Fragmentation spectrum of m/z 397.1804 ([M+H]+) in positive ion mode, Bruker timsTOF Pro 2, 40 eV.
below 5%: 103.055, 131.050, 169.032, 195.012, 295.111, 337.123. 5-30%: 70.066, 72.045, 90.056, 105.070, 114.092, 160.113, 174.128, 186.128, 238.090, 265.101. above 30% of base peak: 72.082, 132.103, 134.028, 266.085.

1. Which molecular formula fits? C19H28N2O5S
2. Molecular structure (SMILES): c1(S(=O)(=O)N2CCCC2)ccc(CCC(=O)N(CCC(=O)O)C(C)C)cc1
